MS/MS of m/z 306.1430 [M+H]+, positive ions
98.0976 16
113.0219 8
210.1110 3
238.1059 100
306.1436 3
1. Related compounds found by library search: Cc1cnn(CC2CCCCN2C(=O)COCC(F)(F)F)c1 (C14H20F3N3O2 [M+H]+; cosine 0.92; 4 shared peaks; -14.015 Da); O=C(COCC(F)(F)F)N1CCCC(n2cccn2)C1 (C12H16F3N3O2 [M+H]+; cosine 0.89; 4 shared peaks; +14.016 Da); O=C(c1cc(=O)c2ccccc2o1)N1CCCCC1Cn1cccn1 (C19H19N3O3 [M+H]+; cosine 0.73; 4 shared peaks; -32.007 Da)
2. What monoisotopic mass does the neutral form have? 305.1351
3. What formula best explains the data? C13H18F3N3O2
4. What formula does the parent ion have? C13H19F3N3O2+
5. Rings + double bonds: 5
6. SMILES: C1CCC(Cn2cccn2)N(C(=O)COCC(F)(F)F)C1
7. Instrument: Bruker timsTOF Pro 2
8. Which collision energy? stepped 20/40/60 eV
9. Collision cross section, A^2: 161.3
